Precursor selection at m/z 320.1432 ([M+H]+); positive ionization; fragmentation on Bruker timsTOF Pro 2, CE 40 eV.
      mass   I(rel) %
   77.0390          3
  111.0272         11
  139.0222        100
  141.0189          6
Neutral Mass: 319.1354
Fragments: 139.0222 C7H7OS+, 111.0272 C6H7S+
Formula: C16H21N3O2S
Groups: amide; thiophene; pyrazole
Smiles: Cc1cc(C(=O)NC2CCOC2c2cnn(C)c2C)c(C)s1
